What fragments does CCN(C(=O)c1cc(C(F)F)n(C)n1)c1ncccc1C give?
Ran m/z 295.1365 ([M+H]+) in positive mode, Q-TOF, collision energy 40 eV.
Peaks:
108.057	5
158.053	72
159.037	100
